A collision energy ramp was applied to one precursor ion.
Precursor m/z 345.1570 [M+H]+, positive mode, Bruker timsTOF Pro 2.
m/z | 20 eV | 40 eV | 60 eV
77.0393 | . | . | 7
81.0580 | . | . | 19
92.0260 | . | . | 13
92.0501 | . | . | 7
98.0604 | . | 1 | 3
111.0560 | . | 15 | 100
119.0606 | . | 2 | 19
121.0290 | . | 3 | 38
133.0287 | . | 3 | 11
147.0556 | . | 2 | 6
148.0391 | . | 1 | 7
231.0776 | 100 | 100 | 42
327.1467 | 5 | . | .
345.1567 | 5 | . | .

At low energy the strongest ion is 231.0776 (C12H11N2O3+), but at high energy 111.0560 (C5H7N2O+) outgrows it.
{"formula": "C17H20N4O4", "smiles": "n1oc(CC)nc1COc1ccc(C(=O)NC2CCN(C)C2=O)cc1", "name": "4-[(5-ethyl-1,2,4-oxadiazol-3-yl)methoxy]-N-(1-methyl-2-oxopyrrolidin-3-yl)benzamide"}
